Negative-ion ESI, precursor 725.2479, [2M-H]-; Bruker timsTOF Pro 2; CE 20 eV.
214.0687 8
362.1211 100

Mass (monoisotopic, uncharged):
363.1282
Which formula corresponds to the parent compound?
C19H19F2NO4
Which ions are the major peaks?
362.1211 C19H18F2NO4-, 214.0687 C10H10F2NO2-
Compound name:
3-{N-[(3,4-difluorophenyl)methyl]-2-(4-methoxyphenyl)acetamido}propanoic acid
Predicted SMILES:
COc1ccc(CC(=O)N(CCC(=O)O)Cc2ccc(F)c(F)c2)cc1
